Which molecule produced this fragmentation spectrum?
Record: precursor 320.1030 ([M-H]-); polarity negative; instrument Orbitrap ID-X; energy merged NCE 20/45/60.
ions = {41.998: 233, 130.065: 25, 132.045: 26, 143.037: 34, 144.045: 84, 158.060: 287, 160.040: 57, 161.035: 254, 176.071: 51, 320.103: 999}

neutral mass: 321.1113
fragments: 161.035 C8H5N2O2-, 158.060 C10H8NO-, 144.045 C9H6NO-, 143.037 C9H5NO-, 41.998 CNO-
diagnostic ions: 41.998 = cyanate
formula: C18H15N3O3
rdbe: 13
groups: amide, benzene ring, pyridine
smiles: Cn1c(=O)cc(C(=O)Nc2ccc(C(N)=O)cc2)c2ccccc21
